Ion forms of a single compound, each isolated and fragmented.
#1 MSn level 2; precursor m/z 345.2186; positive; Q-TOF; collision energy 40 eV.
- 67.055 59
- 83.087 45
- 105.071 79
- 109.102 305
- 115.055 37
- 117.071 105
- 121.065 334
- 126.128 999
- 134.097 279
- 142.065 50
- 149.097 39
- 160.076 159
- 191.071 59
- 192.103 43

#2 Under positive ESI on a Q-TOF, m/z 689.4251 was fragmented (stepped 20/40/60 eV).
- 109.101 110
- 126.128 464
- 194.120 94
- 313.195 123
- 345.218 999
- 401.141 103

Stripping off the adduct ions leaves 344.2113 from 345.2186 as [M+H]+, 344.2089 from 689.4251 as [2M+H]+.
Give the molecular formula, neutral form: C20H28N2O3
Formula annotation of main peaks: from the [2M+H]+ precursor, 345.218 C20H29N2O3+; 126.128 C8H16N+; 109.101 C8H13+
Annotation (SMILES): COC(=O)C(C)(CNC(=O)NC1CC12CCCCC2)c1ccccc1
